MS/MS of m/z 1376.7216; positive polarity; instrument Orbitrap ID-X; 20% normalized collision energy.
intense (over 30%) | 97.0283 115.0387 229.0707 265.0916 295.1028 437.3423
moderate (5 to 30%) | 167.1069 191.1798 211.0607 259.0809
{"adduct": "[M+NH4]+", "formula": "C67H106O28", "precursor_ion": "C67H110NO28+", "fragments": "295.1028 C11H19O9+; 265.0916 C10H17O8+; 229.0707 C10H13O6+; 115.0387 C5H7O3+; 97.0283 C5H5O2+", "groups": "carboxylic acid; ester; alcohol; glycoside", "smiles": "C=CC(C)(O)CCC=C(C)C(=O)OC1CC2(C(=O)O)CCC3(C)C(=CCC4C5(C)CCC(OC6OC(COC7OCC(O)C(O)C7O)C(O)C(OC7OCC(O)C(O)C7O)C6OC6OC(CO)C(O)C(O)C6OC6OCC(O)C(O)C6O)C(C)(C)C5CCC43C)C2CC1(C)C"}
